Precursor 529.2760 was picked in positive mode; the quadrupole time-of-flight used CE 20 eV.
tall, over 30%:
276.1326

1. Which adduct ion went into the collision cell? [2M+Na]+
2. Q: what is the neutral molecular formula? C12H19N3O3
3. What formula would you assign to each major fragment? 276.1326 C12H19N3NaO3+
